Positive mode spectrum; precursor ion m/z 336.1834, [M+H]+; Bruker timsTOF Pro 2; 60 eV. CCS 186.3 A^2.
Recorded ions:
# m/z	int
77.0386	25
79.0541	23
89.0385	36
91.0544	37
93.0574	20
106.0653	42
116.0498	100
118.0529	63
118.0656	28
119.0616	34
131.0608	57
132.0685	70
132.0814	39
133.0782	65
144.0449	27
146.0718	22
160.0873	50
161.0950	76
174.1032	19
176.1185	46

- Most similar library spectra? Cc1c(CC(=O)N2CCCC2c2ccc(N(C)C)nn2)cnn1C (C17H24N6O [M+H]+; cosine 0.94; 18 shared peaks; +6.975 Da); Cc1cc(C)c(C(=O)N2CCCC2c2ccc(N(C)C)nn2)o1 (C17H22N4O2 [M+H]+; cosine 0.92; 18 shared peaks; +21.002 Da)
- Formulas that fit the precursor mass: C15H29NO5S (-1.6 ppm), C13H23F2N5O3 (-2.3 ppm), C19H21N5O (+4.5 ppm), C15H26FNO6 (+5.1 ppm), C16H27F2NO2S (+9.2 ppm); 26 CHNOPSFCl formulas within 10 ppm
- Which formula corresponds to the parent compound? C19H21N5O
- Looking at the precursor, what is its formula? C19H22N5O+
- Formula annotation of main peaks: 176.1185 C10H14N3+; 160.0873 C9H10N3+; 133.0782 C8H9N2+; 132.0685 C8H8N2+; 131.0608 C8H7N2+; 118.0529 C7H6N2+; 116.0498 C8H6N+; 106.0653 C7H8N+
- Loss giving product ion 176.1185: C9H8N2O
- Identify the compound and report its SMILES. Cc1cc(C#N)ccc1C(=O)N1CCCC1c1ccc(N(C)C)nn1
- Name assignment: 4-{2-[6-(dimethylamino)pyridazin-3-yl]pyrrolidine-1-carbonyl}-3-methylbenzonitrile
